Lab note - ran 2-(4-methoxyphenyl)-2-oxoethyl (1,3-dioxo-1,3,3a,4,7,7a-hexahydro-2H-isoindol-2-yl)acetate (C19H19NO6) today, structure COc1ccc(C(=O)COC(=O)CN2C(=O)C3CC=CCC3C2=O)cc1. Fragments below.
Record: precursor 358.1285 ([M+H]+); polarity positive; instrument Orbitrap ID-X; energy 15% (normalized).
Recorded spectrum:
strong (>30%): 164.0706 182.0812 192.0654
medium (5-30%): 358.1283
